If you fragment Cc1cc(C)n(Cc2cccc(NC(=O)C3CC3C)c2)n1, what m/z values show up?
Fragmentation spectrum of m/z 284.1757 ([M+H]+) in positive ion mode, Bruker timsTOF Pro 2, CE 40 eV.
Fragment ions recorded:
{83.049, 8}
{91.055, 11}
{105.071, 7}
{106.066, 15}
{108.082, 12}
{117.071, 7}
{118.067, 10}
{130.066, 12}
{131.074, 20}
{132.045, 100}
{132.082, 12}
{142.066, 7}
{143.084, 10}
{144.083, 9}
{145.090, 19}
{146.061, 59}
{160.076, 7}
{160.113, 20}
{188.108, 12}
CCS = 167.2
